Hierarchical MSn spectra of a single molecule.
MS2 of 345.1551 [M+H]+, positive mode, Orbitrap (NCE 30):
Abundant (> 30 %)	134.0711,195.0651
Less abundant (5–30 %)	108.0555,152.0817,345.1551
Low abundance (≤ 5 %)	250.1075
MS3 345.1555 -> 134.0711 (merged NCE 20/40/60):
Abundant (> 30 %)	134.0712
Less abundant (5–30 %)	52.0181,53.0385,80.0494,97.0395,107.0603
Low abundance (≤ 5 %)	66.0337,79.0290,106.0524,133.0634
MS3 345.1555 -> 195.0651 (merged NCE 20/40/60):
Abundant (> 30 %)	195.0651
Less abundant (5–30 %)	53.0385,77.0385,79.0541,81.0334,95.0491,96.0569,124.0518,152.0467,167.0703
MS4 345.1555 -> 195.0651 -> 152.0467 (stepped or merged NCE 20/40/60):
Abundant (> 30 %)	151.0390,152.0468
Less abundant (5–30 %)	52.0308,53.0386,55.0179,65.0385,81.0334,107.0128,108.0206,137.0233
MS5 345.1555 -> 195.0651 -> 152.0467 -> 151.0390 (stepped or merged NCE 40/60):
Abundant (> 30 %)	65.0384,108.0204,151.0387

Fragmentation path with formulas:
C17H21N4O4+ -(C10H13NO4)-> C7H8N3+
C17H21N4O4+ -(C7H10N4)-> C10H11O4+ -(C2H3O)-> C8H8O3+ -(H)-> C8H7O3+
Formula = C17H20N4O4
Smiles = COc1cc(C(=O)NC2CN(c3cnccn3)C2)cc(OC)c1OC
